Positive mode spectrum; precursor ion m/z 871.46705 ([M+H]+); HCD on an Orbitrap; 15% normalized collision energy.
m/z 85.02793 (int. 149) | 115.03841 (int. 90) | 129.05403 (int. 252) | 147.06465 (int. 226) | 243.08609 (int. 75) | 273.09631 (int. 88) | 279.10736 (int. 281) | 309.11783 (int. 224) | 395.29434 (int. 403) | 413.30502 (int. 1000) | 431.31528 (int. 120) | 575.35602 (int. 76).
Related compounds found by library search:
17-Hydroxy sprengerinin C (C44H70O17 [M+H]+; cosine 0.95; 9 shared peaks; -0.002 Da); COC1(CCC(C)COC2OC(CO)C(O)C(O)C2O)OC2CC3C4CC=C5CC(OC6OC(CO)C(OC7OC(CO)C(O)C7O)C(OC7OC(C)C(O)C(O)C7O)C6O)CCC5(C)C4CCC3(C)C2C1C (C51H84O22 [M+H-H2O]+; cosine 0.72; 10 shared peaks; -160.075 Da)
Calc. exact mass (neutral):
870.4613
What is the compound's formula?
C44H70O17
What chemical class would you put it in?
Lipids and lipid-like molecules > Steroids and steroid derivatives
Structure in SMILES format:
CC1CCC2(OC1)OC1CC3C4CC=C5CC(OC6OC(CO)C(OC7OC(CO)C(O)C7O)C(O)C6OC6OC(C)C(O)C(O)C6O)CCC5(C)C4CCC3(C)C1(O)C2C
Compound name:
PolyphyllinH
Known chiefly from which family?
Melanthiaceae
